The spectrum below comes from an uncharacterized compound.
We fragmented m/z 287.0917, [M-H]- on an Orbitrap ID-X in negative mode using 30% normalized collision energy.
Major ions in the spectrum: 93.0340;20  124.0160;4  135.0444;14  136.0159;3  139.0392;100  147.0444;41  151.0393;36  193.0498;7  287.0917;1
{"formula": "C16H16O5", "class": "Phenylpropanoids and polyketides > Linear 1,3-diarylpropanoids", "smiles": "COc1cc(O)cc(O)c1CCC(=O)c1ccc(O)cc1", "name": "Loureirin D"}
